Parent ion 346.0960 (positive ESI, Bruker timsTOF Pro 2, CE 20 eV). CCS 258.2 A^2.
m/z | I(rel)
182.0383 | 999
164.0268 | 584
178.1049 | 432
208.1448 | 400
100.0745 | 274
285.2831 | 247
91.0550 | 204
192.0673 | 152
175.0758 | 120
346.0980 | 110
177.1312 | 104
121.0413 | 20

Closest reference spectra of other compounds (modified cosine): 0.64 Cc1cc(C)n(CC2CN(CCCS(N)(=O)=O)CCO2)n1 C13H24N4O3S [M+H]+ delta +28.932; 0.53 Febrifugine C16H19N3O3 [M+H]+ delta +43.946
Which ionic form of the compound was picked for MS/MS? [M+H]+
Possible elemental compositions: C14H17ClFN3O4 (-1.3 ppm), C17H16ClN3O3 (+2.0 ppm), C12H21F2NO4S2 (+2.1 ppm), C10H13ClFN9O2 (+6.5 ppm), C16H13F2N5S (+8.0 ppm); 86 CHNOPSFCl formulas within 10 ppm
Assigned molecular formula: C17H16ClN3O3
Suggested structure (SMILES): Cc1ocnc1-c1noc(C2(c3ccc(Cl)cc3)CCOCC2)n1
